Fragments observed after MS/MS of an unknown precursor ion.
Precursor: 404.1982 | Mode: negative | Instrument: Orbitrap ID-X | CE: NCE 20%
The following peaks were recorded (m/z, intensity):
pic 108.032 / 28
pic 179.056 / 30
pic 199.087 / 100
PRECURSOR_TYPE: [M-H]-
Calculate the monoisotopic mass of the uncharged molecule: 405.2052
Parent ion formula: C24H26N3O3-
Give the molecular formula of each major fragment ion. 199.087 C12H11N2O-, 108.032 C5H4N2O-
m/z 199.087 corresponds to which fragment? C12H11N2O-
How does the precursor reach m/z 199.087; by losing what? C12H15NO2
Neutral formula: C24H27N3O3
Degree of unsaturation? 13
Please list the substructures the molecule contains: urea; benzene ring; pyridine
Annotated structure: CC(C)(COCc1ccccc1)NC(=O)Nc1ccc(=O)n(Cc2ccccc2)c1
